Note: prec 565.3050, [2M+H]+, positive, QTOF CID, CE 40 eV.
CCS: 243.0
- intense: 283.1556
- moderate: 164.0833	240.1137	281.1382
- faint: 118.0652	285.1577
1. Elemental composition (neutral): C16H18N4O
2. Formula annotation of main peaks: 283.1556 C16H19N4O+; 281.1382 C16H17N4O+; 240.1137 C14H14N3O+; 164.0833 C8H10N3O+; 118.0652 C8H8N+
3. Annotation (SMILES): c12[nH]nc(C(=O)N3Cc4ccccc4C3)c1CN(C)CC2
